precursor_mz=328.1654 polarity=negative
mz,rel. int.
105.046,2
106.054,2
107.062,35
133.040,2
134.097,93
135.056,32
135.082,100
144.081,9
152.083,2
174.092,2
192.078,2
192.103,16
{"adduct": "[M-H]-", "neutral_mass": "329.1739", "formula": "C18H23N3O3", "precursor_ion": "C18H22N3O3-", "fragments": "192.103 C11H14NO2-, 144.081 C10H10N-, 135.082 C9H11O-, 135.056 C7H7N2O-, 134.097 C9H12N-, 107.062 C6H7N2-", "smiles": "Cc1cc(C)c(OCC(=O)NC2(c3ncc[nH]3)CCOC2)c(C)c1", "instrument": "Bruker timsTOF Pro 2", "collision_energy": "40 eV", "ccs": "181.6"}
